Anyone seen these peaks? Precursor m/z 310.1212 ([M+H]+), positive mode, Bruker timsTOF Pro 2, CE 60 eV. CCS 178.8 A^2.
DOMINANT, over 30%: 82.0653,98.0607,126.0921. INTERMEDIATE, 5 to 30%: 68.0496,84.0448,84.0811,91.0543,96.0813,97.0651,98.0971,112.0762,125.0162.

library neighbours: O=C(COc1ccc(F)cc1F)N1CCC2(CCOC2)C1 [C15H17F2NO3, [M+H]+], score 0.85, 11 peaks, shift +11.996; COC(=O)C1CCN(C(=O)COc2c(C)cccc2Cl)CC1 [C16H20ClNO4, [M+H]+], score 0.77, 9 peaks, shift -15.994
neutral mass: 309.1132
formula: C16H20ClNO3
diagnostic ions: 125.0162 = chlorobenzyl
smiles: c1(C)cc(Cl)ccc1OCC(=O)N1CCC2(CCOC2)C1
